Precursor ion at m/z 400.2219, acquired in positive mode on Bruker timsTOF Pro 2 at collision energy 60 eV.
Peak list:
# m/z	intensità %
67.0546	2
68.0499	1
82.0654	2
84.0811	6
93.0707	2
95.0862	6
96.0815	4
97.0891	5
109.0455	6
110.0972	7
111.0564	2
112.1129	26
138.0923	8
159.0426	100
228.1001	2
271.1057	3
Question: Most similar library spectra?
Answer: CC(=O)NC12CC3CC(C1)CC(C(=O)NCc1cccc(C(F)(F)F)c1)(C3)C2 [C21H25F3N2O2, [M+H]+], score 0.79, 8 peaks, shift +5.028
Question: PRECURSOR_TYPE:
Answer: [M+H]+
Question: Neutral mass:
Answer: 399.2134
Question: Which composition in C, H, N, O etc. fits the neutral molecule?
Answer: C20H28F3N3O2
Question: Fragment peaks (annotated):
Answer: 159.0426 C8H6F3+, 112.1129 C7H14N+, 110.0972 C7H12N+, 97.0891 C6H11N+, 96.0815 C6H10N+, 95.0862 C7H11+, 84.0811 C5H10N+
Question: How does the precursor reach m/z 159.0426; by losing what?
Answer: C12H23N3O2
Question: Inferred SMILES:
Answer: CC(C)(O)C1CCCN1C(=O)NC1CCN(Cc2ccc(C(F)(F)F)cc2)C1
